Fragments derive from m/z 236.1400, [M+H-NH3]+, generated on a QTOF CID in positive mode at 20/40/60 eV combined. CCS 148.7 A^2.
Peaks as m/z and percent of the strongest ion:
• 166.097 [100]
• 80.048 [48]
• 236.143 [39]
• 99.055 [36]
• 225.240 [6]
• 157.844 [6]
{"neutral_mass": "252.1586", "formula": "C12H20N4O2", "smiles": "COc1nc(C)nc(NCC(C)(C)C(N)=O)c1C", "name": "3-[(6-methoxy-2,5-dimethylpyrimidin-4-yl)amino]-2,2-dimethylpropanamide"}
